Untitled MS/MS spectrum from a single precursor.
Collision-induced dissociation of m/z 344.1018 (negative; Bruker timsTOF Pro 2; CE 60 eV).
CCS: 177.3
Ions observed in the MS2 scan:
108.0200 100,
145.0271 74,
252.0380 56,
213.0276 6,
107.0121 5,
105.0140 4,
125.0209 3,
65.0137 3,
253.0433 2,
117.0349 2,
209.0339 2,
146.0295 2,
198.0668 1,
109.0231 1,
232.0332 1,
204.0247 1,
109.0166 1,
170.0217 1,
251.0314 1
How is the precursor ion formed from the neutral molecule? [M-H]-
Which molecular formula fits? C18H14F3N3O
Structure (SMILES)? C(F)(F)(F)c1cccc(C(=O)Nc2ccnn2Cc2ccccc2)c1
